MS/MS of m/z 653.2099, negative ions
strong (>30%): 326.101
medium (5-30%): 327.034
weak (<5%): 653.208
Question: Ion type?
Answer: [2M-H]-
Question: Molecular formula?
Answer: C16H16F3NO3
Question: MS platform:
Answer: Bruker timsTOF Pro 2
Question: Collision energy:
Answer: 20 eV
Question: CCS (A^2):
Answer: 240.3
